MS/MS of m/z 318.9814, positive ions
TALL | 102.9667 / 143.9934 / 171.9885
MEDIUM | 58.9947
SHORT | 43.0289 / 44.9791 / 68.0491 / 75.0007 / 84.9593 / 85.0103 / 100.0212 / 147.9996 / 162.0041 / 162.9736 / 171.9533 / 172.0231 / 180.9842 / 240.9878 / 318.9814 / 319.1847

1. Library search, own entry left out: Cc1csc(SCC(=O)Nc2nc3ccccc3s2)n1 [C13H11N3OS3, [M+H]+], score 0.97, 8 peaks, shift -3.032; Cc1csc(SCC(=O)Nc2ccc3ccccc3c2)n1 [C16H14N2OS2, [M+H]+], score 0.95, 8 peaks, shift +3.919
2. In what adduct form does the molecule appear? [M+H]+
3. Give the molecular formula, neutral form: C9H10N4OS4
4. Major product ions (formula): 171.9885 C6H6NOS2+, 143.9934 C5H6NS2+, 58.9947 C2H3S+
5. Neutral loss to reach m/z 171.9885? C3H5N3S2
6. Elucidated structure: CSc1nnc(NC(=O)CSc2nc(C)cs2)s1
7. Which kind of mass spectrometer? Orbitrap ID-X
8. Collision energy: merged NCE 15/20/60
